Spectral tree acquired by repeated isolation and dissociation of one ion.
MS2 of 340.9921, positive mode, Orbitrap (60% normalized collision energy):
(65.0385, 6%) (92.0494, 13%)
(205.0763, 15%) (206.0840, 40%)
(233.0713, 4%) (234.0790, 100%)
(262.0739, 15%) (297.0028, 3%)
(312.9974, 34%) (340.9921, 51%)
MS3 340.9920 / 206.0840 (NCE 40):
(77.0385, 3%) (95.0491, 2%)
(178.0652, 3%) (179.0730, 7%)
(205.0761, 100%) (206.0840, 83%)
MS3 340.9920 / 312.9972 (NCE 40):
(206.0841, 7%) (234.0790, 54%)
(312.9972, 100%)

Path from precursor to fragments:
C16H10BrN2O2+, minus CO gives C15H10BrN2O+
Question: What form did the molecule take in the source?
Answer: [M+H]+
Question: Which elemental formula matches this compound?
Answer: C16H9BrN2O2
Question: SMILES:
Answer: c12ccc(Br)cc1cc(-c1nc3ccccc3[nH]1)c(=O)o2
